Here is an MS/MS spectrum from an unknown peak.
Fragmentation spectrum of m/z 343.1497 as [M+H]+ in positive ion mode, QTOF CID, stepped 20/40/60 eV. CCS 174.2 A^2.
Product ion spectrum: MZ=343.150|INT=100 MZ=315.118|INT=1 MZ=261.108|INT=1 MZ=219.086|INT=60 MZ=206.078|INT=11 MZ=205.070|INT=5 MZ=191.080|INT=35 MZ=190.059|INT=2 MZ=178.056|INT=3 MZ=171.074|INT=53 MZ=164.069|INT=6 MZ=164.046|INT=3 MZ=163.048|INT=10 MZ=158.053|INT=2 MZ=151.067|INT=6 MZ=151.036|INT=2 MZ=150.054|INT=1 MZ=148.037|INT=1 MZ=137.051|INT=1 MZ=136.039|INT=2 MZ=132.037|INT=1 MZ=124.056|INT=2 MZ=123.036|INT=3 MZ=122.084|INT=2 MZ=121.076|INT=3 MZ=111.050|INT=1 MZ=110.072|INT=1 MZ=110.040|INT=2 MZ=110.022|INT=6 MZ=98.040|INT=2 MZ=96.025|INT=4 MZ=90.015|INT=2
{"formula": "C14H17F3N6O", "smiles": "C(c1noc(C2CCC2)n1)N1CCn2c(nnc2CC(F)(F)F)C1"}
